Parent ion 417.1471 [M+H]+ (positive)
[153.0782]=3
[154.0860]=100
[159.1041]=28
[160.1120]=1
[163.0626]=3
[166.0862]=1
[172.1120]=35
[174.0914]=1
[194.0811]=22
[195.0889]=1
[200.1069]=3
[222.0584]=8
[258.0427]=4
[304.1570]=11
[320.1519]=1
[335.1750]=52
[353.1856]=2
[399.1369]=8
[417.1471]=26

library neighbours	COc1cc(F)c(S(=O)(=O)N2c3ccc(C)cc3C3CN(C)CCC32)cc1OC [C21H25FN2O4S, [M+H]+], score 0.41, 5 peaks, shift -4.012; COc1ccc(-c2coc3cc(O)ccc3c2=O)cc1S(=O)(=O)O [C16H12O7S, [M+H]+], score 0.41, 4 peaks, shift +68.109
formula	C21H24N2O5S
fragments	399.1369 C21H23N2O4S+, 222.0584 C11H12NO2S+, 194.0811 C10H12NO3+, 159.1041 C11H13N+, 154.0860 C8H12NO2+
groups	amide; sulfone; methoxy; benzene ring; indole
smiles	CCCn1cc(S(=O)(=O)CC(=O)Nc2ccc(OC)cc2OC)c2ccccc21
instrument	Orbitrap ID-X
collision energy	20% (normalized)
